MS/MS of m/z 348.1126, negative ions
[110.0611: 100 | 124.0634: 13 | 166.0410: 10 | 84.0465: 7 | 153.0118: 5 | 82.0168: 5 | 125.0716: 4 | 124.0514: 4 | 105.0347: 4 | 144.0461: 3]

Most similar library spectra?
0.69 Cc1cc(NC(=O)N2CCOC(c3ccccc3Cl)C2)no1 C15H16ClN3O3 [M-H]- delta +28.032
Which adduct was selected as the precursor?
[M-H]-
Formula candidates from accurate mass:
C12H23ClF3N3OS (-1.1 ppm), C17H20ClN3O3 (+1.6 ppm), C12H25F2NO4S2 (+1.6 ppm), C13H13F2N9O (-3.5 ppm); 83 CHNOPSFCl formulas within 10 ppm
Which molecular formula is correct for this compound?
C17H20ClN3O3
Assigned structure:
CC(C)c1cc(NC(=O)N2CCOC(c3cccc(Cl)c3)C2)no1
Identity:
2-(3-chlorophenyl)-N-[5-(propan-2-yl)-1,2-oxazol-3-yl]morpholine-4-carboxamide
MS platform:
Bruker timsTOF Pro 2
CE:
60 eV
CCS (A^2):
193.2
